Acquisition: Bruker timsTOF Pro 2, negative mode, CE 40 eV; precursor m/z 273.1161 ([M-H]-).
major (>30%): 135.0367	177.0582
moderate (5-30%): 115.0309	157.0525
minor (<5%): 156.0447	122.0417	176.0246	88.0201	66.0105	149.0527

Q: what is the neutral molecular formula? C14H15FN4O
Contained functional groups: amide, benzene ring, aryl fluoride
Title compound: (1S)-N-[3-fluoro-4-(1H-1,2,4-triazol-1-yl)phenyl]-2,2-dimethylcyclopropane-1-carboxamide
Annotation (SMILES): CC1(C)CC1C(=O)Nc1ccc(-n2cncn2)c(F)c1
